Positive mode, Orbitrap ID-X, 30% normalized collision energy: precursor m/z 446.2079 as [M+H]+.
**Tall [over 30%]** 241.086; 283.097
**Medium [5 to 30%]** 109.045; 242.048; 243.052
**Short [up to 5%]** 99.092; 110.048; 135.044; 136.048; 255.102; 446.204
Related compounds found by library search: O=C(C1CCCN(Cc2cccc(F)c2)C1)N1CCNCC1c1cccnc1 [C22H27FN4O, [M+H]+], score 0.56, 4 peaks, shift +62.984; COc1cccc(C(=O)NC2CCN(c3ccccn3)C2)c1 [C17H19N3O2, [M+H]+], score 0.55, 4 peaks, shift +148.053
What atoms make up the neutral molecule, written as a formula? C26H27N3O4
The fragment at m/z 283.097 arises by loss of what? C9H13N3
Chemical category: Coumarins and derivatives
2D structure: Cc1oc2cc3oc(=O)c(CCC(=O)N4CCN(c5ccccn5)CC4)c(C)c3cc2c1C
